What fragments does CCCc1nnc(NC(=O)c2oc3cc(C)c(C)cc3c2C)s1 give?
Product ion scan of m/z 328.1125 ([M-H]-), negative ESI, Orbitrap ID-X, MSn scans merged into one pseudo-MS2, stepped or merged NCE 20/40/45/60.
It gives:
41.0143:35 41.9984:32 131.0866:62 159.0814:101 227.0826:999 328.1124:150
